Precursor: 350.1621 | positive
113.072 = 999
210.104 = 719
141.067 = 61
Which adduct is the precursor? [M+H]+
Which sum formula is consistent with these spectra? C19H19N5O2
Precursor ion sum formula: C19H20N5O2+
Assigned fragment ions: 210.104 C13H12N3+, 141.067 C6H9N2O2+, 113.072 C5H9N2O+
Anyone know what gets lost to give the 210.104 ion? C6H8N2O2
Candidate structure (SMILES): c1ccc2nc(-c3cccc(NC(=O)CN4CCCNC4=O)c3)[nH]c2c1
MS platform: Bruker timsTOF Pro 2
Energy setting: 40 eV
Collision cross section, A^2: 181.5
